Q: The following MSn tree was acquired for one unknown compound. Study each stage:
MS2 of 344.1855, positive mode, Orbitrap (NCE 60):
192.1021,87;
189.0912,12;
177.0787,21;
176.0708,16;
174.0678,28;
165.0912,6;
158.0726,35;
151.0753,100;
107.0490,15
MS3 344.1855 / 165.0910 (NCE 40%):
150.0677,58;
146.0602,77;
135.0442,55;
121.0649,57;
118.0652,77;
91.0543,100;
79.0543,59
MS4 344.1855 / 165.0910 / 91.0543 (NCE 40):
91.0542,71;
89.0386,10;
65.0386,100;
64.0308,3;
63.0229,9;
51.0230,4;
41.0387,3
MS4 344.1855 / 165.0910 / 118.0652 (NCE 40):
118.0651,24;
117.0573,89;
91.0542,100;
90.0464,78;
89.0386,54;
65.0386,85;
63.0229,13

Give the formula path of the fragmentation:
C20H26NO4+, minus C10H13NO2 gives C10H13O2+, minus C3H6O2 gives C7H7+
Adduct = [M+H]+
Formula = C20H25NO4
Smiles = COc1ccc(CC2NCCc3cc(OC)c(OC)cc32)cc1OC
Name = Tetrahydropapaverine
